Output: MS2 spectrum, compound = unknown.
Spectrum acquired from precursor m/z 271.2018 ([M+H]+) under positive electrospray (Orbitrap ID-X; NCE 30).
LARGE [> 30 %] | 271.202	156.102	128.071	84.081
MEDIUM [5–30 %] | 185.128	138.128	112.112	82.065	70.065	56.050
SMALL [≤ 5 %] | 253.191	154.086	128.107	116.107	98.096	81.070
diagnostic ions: 84.081 = tetrahydropyridinium (piperidine type)
formula: C14H26N2O3
smiles: CCOC(=O)N1CCC(NCC2CCCC2O)CC1
